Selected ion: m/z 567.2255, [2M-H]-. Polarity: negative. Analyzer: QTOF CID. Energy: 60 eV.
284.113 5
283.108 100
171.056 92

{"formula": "C16H16N2O3", "precursor_ion": "C32H31N4O6-", "fragments": "283.108 C16H15N2O3-, 171.056 C10H7N2O-", "rdbe": "10", "smiles": "O=C(NC1CCCC1C(=O)O)c1ccc2ncccc2c1"}
